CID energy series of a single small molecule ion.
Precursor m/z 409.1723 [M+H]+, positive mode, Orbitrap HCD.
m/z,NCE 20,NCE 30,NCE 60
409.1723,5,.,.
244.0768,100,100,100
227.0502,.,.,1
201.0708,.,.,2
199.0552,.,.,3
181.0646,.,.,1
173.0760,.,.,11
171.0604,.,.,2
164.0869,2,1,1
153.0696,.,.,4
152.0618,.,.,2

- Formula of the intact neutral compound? C24H22F2N2O2
- Structure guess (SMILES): c1(F)cccc(C2CCCN2Cc2ccc(Oc3ccc(C(N)=O)cc3F)cc2)c1
